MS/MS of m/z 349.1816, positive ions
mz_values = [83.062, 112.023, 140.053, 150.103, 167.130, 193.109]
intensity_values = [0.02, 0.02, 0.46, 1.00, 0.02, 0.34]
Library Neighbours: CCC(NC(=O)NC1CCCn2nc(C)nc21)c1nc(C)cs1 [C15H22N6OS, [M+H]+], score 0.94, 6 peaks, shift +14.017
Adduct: [M+H]+
Neutral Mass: 348.1732
Formula: C16H24N6OS
Fragments: 193.109 C9H13N4O+; 150.103 C8H12N3+; 140.053 C7H10NS+
Smiles: CCc1nc2n(n1)CCCC2NC(=O)NC(CC)c1ncc(C)s1
Instrument: Bruker timsTOF Pro 2
Collision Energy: 40 eV
Ccs: 184.9
